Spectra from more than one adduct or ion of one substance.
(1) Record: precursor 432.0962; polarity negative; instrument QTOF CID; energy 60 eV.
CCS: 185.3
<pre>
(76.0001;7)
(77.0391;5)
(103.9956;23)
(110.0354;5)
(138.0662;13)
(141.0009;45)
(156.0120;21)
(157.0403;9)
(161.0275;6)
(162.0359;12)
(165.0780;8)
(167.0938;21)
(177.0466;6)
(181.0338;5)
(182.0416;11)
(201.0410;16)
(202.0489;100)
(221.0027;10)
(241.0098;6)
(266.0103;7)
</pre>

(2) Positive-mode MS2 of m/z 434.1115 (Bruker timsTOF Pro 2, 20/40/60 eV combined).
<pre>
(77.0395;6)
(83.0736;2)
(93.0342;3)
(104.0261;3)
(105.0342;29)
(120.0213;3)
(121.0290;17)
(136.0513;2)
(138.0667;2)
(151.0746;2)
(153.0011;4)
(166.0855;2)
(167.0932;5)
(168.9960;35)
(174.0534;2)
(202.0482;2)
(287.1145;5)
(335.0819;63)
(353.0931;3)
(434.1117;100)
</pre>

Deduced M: 433.1035 from 432.0962 as [M-H]-, 433.1042 from 434.1115 as [M+H]+.
- So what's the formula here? C16H18F3N5O4S
- Annotated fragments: from the [M-H]- precursor, 202.0489 C9H7F3NO-; 167.0938 C7H11N4O-; 156.0120 C6H6NO2S-; 138.0662 C6H8N3O-; 103.9956 C3F2NO-
- 2D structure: O=C(NCC(F)(F)F)c1cccc(S(=O)(=O)N2CCCC(c3nc(=O)[nH][nH]3)C2)c1
